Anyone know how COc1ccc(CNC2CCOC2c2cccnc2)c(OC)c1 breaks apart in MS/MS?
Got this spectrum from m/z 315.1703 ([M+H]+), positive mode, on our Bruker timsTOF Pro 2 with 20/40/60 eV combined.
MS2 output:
[
mz:151.077 i:1.000 ion:C9H11O2+
mz:121.066 i:0.374 ion:C8H9O+
mz:315.171 i:0.240 ion:C18H23N2O3+
mz:91.055 i:0.135 ion:C7H7+
mz:110.061 i:0.083 ion:C6H8NO+
mz:77.040 i:0.051 ion:C6H5+
mz:78.047 i:0.026 ion:C6H6+
mz:106.042 i:0.024 ion:C7H6O+
mz:150.093 i:0.024 ion:C9H12NO+
]
Collision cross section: 168.3
